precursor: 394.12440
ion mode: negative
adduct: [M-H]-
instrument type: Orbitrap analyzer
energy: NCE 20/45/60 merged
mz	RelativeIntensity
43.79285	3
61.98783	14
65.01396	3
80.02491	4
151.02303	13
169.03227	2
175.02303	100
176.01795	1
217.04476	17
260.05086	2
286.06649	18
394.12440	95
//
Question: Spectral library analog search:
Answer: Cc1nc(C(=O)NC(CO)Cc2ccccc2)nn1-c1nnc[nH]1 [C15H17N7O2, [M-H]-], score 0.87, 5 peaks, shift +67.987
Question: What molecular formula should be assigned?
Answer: C16H16F3N7O2
Question: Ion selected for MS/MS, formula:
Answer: C16H15F3N7O2-
Question: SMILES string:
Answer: Cc1nc(C(=O)NC(CO)Cc2ccccc2)nn1-c1n[nH]c(C(F)(F)F)n1
